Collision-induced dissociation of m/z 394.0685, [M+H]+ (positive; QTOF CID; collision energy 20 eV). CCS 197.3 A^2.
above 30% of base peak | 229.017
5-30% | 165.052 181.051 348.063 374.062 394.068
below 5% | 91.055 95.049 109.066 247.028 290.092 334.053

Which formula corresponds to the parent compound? C14H14F3N3O5S. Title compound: 2-(4-methoxy-3-{[1-methyl-3-(trifluoromethyl)-1H-pyrazol-4-yl]sulfamoyl}phenyl)acetic acid. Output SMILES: COc1ccc(CC(=O)O)cc1S(=O)(=O)Nc1cn(C)nc1C(F)(F)F.
